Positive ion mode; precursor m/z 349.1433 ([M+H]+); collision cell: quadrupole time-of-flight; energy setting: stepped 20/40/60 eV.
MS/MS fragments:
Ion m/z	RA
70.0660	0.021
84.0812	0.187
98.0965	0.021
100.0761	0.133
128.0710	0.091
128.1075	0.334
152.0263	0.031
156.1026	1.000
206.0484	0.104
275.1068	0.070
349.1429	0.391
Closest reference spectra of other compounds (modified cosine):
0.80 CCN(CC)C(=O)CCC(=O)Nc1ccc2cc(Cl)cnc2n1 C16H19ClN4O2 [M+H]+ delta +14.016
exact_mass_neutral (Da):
348.1353
Formulas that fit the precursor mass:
C14H21F5O4 (+0.1 ppm), C17H21ClN4O2 (+2.1 ppm), C11H23ClF2N4O4 (-4.5 ppm), C20H19F3O2 (+6.6 ppm), C13H25N4O3PS (-7.1 ppm); 83 CHNOPSFCl formulas within 10 ppm
Composition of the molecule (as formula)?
C17H21ClN4O2
Composition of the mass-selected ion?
C17H22ClN4O2+
Peak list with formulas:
156.1026 C8H14NO2+; 128.1075 C7H14NO+; 84.0812 C5H10N+
Enter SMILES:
CCOC(=O)C1CCCN1Cc1nnc(-c2ccc(Cl)cc2)n1C
